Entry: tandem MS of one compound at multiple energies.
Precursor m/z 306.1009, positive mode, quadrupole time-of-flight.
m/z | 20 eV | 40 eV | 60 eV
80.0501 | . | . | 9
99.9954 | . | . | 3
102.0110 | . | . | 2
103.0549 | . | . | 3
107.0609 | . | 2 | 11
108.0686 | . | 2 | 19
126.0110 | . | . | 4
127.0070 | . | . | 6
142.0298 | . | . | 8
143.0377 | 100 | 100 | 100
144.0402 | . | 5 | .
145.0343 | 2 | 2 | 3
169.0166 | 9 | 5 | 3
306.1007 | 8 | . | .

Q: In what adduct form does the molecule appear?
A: [M+H]+
Q: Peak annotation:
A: 143.0377 C6H8ClN2+, 108.0686 C6H8N2+, 107.0609 C6H7N2+
Q: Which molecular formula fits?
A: C15H16ClN3O2
Q: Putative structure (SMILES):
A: Cc1nccc(NC(=O)NC(CO)c2ccccc2)c1Cl
